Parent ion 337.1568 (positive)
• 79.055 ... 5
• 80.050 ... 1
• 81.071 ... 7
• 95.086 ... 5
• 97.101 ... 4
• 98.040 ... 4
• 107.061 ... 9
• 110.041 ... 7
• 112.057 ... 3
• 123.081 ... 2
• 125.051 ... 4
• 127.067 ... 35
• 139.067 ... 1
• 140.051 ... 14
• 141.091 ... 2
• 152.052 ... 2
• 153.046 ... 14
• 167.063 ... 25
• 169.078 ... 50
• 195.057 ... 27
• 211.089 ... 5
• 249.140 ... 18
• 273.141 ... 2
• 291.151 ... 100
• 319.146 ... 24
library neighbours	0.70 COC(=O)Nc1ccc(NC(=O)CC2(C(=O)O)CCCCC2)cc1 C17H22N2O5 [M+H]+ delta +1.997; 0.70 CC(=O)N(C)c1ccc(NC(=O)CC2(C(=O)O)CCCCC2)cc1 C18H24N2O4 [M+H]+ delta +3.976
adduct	[M+H]+
candidate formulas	C12H24F4N2O2S (+0.2 ppm), C18H17FN6 (-1.0 ppm), C17H21FN2O4 (+2.9 ppm), C12H21F5N2O3 (+6.8 ppm), C7H23Cl2FN10 (+8.0 ppm); 52 CHNOPSFCl formulas within 10 ppm
formula	C17H21FN2O4
smiles	CC(=O)Nc1cc(NC(=O)CC2(C(=O)O)CCCCC2)ccc1F
instrument	Bruker timsTOF Pro 2
collision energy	20/40/60 eV combined
ccs	182.8
